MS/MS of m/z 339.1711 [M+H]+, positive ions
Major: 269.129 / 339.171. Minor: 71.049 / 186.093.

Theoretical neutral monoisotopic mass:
338.1630
Which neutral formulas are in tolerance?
C20H22N2O3 (+2.3 ppm), C10H23ClF4N6 (+8.7 ppm), C13H27N2O6P (+9.3 ppm); 45 CHNOPSFCl formulas within 10 ppm
What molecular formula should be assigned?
C20H22N2O3
Degrees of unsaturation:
11
Output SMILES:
CC1Cc2ccccc2N(C(=O)c2ccnc(OC3CCOC3)c2)C1
Instrument:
Bruker timsTOF Pro 2
Energy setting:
20 eV
CCS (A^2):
182.3
